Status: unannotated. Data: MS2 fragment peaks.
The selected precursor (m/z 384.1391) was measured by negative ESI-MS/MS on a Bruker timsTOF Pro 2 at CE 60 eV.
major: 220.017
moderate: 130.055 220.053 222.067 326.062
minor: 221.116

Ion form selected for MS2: [M-H]-
Precursor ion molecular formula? C20H22N3O3S-
List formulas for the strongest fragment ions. 326.062 C16H12N3O3S-, 220.017 C9H6N3O2S-, 130.055 C8H6N2-
Chemical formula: C20H23N3O3S
RDBE: 11
functional_groups: aniline nitrogen, benzene ring, pyrimidine
Name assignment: 6-methanesulfonyl-N-{[4-(2-methylpropoxy)phenyl]methyl}quinazolin-4-amine
Best-matching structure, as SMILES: c1cc(CNc2ncnc3ccc(S(C)(=O)=O)cc23)ccc1OCC(C)C
